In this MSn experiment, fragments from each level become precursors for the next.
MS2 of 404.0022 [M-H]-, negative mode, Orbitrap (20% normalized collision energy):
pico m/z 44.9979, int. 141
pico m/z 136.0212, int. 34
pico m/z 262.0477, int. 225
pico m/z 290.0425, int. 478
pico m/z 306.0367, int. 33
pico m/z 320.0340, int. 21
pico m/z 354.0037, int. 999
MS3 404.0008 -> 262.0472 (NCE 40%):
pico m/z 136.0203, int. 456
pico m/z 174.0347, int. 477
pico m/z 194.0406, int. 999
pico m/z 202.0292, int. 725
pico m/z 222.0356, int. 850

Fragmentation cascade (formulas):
C16H7F5NO4S- -(C2F2O3S)-> C14H7F3NO-
- Molecular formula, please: C16H8F5NO4S
- Is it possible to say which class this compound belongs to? Organic oxygen compounds > Organooxygen compounds > Ethers
- Compound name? HIF-2alpha-IN-1
- Translate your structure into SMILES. N#Cc1cc(F)cc(Oc2ccc3c(c2C(F)F)C(O)C(F)(F)S3(=O)=O)c1
